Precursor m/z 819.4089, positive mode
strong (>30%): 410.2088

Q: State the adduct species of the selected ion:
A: [2M+H]+
Q: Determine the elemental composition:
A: C23H27N3O4
Q: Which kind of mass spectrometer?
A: Bruker timsTOF Pro 2
Q: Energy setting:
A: 20 eV
Q: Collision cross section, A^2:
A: 273.8
